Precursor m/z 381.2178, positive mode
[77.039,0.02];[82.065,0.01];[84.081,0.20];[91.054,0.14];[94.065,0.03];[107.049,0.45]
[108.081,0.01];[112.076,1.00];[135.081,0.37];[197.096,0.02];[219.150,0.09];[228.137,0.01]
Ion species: [M+H]+. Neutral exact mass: 380.2100. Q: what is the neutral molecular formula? C23H28N2O3. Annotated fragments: 135.081 C9H11O+; 112.076 C6H10NO+; 107.049 C7H7O+; 91.054 C7H7+; 84.081 C5H10N+. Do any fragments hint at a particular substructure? 107.049 = hydroxybenzyl; 91.054 = benzyl/tropylium; 84.081 = tetrahydropyridinium (piperidine type); 77.039 = phenyl. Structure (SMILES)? CCOc1ccc(CC(=O)N2CCC(C(=O)NCc3ccccc3)CC2)cc1. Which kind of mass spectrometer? Bruker timsTOF Pro 2. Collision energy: 40 eV. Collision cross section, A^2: 198.2.
